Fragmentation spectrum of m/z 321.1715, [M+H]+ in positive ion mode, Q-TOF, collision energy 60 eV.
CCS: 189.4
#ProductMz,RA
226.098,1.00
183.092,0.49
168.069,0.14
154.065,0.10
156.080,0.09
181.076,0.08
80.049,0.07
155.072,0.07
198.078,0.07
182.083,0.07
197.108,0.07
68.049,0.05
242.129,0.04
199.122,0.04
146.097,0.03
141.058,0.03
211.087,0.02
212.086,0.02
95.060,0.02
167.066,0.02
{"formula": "C19H20N4O", "smiles": "CN(C)c1ccc(-c2cncc(C(=O)NCc3ccc[nH]3)c2)cc1", "name": "5-[4-(dimethylamino)phenyl]-N-[(1H-pyrrol-2-yl)methyl]pyridine-3-carboxamide"}
